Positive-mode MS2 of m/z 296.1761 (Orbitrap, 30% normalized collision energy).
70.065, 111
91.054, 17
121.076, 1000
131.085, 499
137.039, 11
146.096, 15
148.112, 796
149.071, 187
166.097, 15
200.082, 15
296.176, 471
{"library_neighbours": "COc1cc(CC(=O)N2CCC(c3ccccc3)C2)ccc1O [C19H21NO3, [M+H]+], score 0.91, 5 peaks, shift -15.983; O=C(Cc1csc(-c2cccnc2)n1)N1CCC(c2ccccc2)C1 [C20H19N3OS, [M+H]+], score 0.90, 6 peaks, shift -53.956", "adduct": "[M+H]+", "formula": "C18H21N3O", "diagnostic_ions": "70.065 = pyrrolinium (proline/pyrrolidine immonium)", "smiles": "O=C(C1CCc2[nH]ncc2C1)N1CCCC1c1ccccc1"}
